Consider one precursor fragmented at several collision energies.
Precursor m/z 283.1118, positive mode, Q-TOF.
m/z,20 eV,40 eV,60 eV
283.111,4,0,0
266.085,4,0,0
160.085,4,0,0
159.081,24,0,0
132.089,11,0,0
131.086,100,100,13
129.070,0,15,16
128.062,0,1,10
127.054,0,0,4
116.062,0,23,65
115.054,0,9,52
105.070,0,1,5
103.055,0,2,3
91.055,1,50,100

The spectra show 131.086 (C10H11+) as the strongest signal at low energy, with 91.055 (C7H7+) taking its place at high energy.
Name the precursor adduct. [M+H]+. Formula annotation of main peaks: 159.081 C11H11O+, 131.086 C10H11+, 129.070 C10H9+, 116.062 C9H8+, 115.054 C9H7+, 91.055 C7H7+. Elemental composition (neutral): C13H18N2O3S. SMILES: Cc1cccc(C2(C(=O)NCCS(N)(=O)=O)CC2)c1.
